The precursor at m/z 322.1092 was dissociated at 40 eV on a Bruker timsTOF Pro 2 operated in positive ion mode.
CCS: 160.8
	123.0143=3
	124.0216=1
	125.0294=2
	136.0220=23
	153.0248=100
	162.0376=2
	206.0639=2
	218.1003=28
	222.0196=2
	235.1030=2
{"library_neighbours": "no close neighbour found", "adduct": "[M+H]+", "candidate_formulas": "C14H18F3NO2S (+2.8 ppm), C14H21F2NOS2 (-4.2 ppm), C10H18F3NO7 (-5.0 ppm), C9H21F2N3O3S2 (+8.4 ppm), C10H21ClFNO7 (+8.9 ppm); 55 CHNOPSFCl formulas within 10 ppm", "formula": "C14H18F3NO2S", "precursor_ion": "C14H19F3NO2S+", "fragments": "218.1003 C13H16NS+, 153.0248 C7H7NOS+, 136.0220 C7H6NS+", "smiles": "CCC1(O)CCN(c2ccccc2S(=O)C(F)(F)F)CC1"}
